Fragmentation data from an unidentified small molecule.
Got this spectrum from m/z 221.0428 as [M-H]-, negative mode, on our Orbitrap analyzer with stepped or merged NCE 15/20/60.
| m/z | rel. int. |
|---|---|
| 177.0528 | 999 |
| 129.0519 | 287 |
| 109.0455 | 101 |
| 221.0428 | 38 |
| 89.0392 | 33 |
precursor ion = C9H8F3O3-
fragments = 177.0528 C8H8F3O-, 129.0519 C7H7F2-, 89.0392 C7H5-
formula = C9H9F3O3
rdbe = 4
groups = carboxylic acid, furan, trifluoromethyl
name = 2-(propan-2-yl)-4-(trifluoromethyl)furan-3-carboxylic acid
smiles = CC(C)c1occ(C(F)(F)F)c1C(=O)O
